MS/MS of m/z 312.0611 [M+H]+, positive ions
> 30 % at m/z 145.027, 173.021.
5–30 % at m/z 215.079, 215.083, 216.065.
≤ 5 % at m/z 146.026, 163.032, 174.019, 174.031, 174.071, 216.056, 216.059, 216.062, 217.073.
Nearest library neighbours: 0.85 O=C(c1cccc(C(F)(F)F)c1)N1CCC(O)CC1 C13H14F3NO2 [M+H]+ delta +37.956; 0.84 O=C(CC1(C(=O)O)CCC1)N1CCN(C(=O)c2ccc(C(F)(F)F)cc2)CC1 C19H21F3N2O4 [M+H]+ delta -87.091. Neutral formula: C10H12F3N3O3S. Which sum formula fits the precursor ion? C10H13F3N3O3S+. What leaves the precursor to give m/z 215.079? H3NO3S. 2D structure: NS(=O)(=O)NCCNC(=O)c1ccc(C(F)(F)F)cc1. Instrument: Bruker timsTOF Pro 2. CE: 40 eV. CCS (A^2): 166.0.
